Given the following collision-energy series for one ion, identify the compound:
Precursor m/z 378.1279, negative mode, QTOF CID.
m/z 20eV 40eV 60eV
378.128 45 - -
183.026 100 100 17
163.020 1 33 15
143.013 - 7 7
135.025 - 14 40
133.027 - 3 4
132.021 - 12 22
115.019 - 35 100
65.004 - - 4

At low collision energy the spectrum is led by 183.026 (C9H5F2O2-); at high energy, 115.019 (C8H3O-) takes over.
adduct	[M-H]-
fragments	183.026 C9H5F2O2-, 163.020 C9H4FO2-, 135.025 C8H4FO-, 115.019 C8H3O-
formula	C18H19F2N3O4
smiles	COCCn1nc(C)c(NC(=O)c2cc3ccc(OC(F)F)cc3o2)c1C
